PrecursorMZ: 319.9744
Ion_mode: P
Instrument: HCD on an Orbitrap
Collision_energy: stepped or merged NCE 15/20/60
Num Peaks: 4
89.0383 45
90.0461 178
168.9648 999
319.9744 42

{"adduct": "[M+H]+", "formula": "C14H10BrNOS", "smiles": "Brc1ccc(CSc2nc3ccccc3o2)cc1"}
